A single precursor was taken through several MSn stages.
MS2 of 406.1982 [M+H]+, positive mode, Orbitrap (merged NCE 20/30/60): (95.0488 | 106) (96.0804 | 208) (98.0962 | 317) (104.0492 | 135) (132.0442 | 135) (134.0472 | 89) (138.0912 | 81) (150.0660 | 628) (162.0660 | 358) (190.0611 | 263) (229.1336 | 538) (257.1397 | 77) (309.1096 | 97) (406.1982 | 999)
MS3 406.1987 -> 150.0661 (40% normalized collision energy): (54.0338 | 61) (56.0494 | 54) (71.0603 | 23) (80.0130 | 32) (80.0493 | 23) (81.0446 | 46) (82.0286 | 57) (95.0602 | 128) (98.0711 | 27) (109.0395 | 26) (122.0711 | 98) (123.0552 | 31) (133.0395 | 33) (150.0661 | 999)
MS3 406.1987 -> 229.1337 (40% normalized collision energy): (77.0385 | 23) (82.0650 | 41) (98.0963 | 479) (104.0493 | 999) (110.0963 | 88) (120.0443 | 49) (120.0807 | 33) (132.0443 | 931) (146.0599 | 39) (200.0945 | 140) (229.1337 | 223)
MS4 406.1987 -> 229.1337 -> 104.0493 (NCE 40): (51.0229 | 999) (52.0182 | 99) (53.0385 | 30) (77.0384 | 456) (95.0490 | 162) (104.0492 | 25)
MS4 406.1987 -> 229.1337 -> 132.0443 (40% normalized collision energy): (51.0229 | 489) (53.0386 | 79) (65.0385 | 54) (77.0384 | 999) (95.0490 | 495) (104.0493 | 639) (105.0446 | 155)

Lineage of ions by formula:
C21H24N7O2+ -(C14H16N4O)-> C7H8N3O+
FORMULA: C21H23N7O2
SMILES: Cc1cn2nc(OCC3CCN(C(=O)Cn4nnc5ccccc54)CC3)ccc2n1
